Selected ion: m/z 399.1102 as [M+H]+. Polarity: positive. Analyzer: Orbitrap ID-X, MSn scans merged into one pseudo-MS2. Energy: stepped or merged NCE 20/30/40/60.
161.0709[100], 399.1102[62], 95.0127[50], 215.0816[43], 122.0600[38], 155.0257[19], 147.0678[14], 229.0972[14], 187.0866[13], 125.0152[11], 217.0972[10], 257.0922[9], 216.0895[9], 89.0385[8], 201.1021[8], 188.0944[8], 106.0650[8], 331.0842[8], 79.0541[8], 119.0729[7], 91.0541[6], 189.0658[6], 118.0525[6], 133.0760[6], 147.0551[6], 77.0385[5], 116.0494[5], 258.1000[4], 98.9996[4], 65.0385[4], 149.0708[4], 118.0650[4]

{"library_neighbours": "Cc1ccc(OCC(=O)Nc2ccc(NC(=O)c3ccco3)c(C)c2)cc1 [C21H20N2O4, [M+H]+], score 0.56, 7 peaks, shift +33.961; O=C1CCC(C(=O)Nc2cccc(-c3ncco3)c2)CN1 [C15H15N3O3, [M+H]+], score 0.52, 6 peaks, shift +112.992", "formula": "C21H19ClN2O4", "diagnostic_ions": "125.0152 = chlorobenzyl", "smiles": "Cc1ccc(NC(=O)c2ccco2)cc1NC(=O)COc1ccc(Cl)cc1C", "name": "N-(3-{[(4-chloro-2-methylphenoxy)acetyl]amino}-4-methylphenyl)-2-furamide"}
